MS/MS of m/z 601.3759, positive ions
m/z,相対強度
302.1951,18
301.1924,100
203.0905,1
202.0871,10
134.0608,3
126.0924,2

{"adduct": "[2M+H]+", "formula": "C18H24N2O2", "fragments": "301.1924 C18H25N2O2+; 202.0871 C12H12NO2+", "smiles": "Cc1cc(C(=O)N2CCCC(C)C2)ccc1NC(=O)C1CC1", "name": "N-[2-methyl-4-(3-methylpiperidine-1-carbonyl)phenyl]cyclopropanecarboxamide", "instrument": "Bruker timsTOF Pro 2", "collision_energy": "stepped 20/40/60 eV", "ccs": "245.1"}
